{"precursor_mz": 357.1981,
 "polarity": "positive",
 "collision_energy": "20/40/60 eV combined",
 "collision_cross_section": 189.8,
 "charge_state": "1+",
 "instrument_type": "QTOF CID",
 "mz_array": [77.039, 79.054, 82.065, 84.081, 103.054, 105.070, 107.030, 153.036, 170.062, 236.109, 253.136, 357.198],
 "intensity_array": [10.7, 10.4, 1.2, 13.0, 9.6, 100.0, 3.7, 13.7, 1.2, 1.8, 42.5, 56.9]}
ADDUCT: [M+H]+
NEUTRAL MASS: 356.1900
FORMULA: C21H25FN2O2
FRAGMENTS: 253.136 C13H18FN2O2+; 153.036 C8H6FO2+; 105.070 C8H9+; 84.081 C5H10N+; 77.039 C6H5+
RDBE: 10
SMILES: CC(c1ccccc1)N1CCC(NC(=O)c2ccc(CO)c(F)c2)CC1
